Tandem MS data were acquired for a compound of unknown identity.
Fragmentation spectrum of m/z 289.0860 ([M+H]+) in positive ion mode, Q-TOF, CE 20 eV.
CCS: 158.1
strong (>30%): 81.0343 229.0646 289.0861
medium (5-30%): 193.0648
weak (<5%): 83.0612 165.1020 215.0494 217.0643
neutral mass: 288.0780
formula: C11H16N2O5S
smiles: COCC(=O)N1CCN(S(=O)(=O)c2ccco2)CC1
